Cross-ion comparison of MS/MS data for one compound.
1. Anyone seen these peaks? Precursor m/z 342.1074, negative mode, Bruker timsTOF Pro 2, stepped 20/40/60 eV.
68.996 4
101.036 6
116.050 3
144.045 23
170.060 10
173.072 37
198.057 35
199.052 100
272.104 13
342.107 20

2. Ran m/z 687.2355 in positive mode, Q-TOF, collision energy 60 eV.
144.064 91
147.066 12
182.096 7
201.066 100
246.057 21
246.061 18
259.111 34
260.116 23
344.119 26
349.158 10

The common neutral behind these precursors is 343.1147 from 342.1074 as [M-H]-; 343.1141 from 687.2355 as [2M+H]+.
Question: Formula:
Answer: C15H16F3N3O3
Question: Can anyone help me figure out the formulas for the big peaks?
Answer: from the [M-H]- precursor, 272.104 C14H14N3O3-, 199.052 C11H7N2O2-, 173.072 C10H9N2O-, 144.045 C9H6NO-, 68.996 CF3-
Question: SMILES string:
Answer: CN(CC(O)C(F)(F)F)C(=O)NCc1cc(=O)[nH]c2ccccc12
